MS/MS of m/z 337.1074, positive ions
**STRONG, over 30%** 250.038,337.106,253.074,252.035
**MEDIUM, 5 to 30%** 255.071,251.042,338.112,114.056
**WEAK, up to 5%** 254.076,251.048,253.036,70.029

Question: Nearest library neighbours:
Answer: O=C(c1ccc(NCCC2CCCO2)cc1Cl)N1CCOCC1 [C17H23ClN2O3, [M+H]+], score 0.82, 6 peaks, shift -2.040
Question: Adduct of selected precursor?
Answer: [M+H]+
Question: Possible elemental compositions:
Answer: C12H24Cl2F2N2S (-1.2 ppm), C15H17ClN4O3 (+3.6 ppm), C13H14ClFN8 (-3.8 ppm); 94 CHNOPSFCl formulas within 10 ppm
Question: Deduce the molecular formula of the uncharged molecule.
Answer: C15H17ClN4O3
Question: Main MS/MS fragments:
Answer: 253.074 C12H14ClN2O2+, 250.038 C11H9ClN3O2+, 114.056 C5H8NO2+
Question: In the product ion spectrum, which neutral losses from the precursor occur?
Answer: C4H9NO (morpholine) to 250.038
Question: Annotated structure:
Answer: Cc1nc(CNc2ccc(C(=O)N3CCOCC3)c(Cl)c2)no1
Question: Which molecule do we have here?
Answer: 3-chloro-N-[(5-methyl-1,2,4-oxadiazol-3-yl)methyl]-4-(morpholine-4-carbonyl)aniline
Question: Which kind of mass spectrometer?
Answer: Bruker timsTOF Pro 2
Question: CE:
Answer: 20 eV
Question: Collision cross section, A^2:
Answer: 242.9
